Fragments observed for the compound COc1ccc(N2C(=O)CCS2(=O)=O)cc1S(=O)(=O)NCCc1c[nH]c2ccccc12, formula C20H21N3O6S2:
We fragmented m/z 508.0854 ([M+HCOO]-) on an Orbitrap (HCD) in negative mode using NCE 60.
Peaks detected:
high (> 30 %): 212.9960; 240.0194
mid (5–30 %): 175.0500; 177.0418; 227.0116; 241.0271; 255.0428
low (≤ 5 %): 222.0089
